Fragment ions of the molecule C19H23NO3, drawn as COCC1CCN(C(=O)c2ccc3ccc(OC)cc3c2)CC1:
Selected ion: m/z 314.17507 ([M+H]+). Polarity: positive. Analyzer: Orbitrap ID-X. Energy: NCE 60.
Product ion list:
128.06181 6 C10H8+
129.06953 3 C10H9+
133.06456 2
142.04114 37 C10H6O+
145.06451 3 C10H9O+
157.06456 55 C11H9O+
175.07530 100
185.05914 24 C12H9O2+
